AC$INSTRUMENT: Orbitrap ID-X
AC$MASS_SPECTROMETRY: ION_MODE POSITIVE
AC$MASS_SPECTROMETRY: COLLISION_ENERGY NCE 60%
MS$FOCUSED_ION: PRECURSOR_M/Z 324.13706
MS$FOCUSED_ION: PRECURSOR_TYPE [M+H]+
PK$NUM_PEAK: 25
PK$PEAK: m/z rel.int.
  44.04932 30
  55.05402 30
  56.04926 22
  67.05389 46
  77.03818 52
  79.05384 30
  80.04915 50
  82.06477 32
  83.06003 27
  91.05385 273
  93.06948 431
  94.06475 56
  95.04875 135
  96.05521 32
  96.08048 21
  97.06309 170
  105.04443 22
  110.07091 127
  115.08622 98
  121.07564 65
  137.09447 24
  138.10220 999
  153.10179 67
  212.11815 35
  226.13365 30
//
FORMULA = C15H21N3O3S
SMILES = Cc1c(NC(=O)C2CC23CCS(=O)(=O)CC3)n[nH]c1C1CC1
